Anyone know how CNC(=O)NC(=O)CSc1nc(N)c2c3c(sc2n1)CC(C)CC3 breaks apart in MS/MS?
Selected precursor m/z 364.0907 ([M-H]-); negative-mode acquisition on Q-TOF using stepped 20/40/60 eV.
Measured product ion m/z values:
```
307.070|1.00 C13H15N4OS2-
233.087|0.66
216.059|0.35
290.043|0.23 C13H12N3OS2-
264.063|0.16 C12H14N3S2-
172.087|0.14
364.092|0.12 C15H18N5O2S2-
174.014|0.08 C8H4N3S-
164.053|0.06
199.097|0.04
218.075|0.03
```
Ion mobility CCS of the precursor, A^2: 255.2
